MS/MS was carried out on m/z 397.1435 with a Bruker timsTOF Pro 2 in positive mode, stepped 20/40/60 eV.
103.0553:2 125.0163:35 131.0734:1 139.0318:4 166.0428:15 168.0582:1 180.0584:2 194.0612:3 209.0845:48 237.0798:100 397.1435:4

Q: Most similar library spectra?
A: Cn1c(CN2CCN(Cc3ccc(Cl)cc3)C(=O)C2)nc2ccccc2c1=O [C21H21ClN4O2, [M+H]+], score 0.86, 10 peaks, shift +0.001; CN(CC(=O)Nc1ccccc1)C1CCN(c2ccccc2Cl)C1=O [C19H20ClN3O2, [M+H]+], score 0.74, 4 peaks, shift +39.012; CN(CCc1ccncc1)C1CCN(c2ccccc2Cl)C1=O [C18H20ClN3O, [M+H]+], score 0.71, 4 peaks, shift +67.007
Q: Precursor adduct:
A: [M+H]+
Q: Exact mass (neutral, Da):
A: 396.1353
Q: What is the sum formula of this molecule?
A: C21H21ClN4O2
Q: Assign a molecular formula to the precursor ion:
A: C21H22ClN4O2+
Q: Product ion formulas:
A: 237.0798 C12H14ClN2O+, 209.0845 C11H14ClN2+, 125.0163 C7H6Cl+
Q: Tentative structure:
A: O=C1CN(CCc2nc3ccccc3c(=O)[nH]2)CCN1Cc1ccc(Cl)cc1
